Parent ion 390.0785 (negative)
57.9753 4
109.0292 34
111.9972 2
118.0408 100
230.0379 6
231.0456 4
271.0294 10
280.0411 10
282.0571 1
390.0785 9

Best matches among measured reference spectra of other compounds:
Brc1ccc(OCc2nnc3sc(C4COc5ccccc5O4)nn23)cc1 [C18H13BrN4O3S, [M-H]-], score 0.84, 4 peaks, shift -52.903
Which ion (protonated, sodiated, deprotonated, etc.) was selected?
[M-H]-
Empirical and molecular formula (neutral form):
C18H13N7O2S
Putative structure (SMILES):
c1ccc2c(c1)OCC(c1nn3c(Cn4nnc5ccccc54)nnc3s1)O2
Which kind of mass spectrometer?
Orbitrap ID-X
Which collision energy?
NCE 20
